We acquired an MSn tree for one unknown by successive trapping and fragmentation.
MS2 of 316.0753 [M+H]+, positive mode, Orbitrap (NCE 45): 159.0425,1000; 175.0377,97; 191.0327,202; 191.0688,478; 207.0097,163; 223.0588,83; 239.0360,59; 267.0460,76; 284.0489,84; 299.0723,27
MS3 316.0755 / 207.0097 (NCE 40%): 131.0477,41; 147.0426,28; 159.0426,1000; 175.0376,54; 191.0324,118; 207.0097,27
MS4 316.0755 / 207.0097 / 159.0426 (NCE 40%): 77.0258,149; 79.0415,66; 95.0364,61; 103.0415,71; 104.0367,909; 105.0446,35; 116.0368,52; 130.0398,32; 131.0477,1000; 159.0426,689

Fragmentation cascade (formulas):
C15H14N3O3S+, minus C7H9O gives C8H5N3O2S+, minus OS gives C8H5N3O+
FORMULA	C15H13N3O3S
SMILES	COC(=O)Nc1nc2ccc([S+]([O-])c3ccccc3)cc2[nH]1
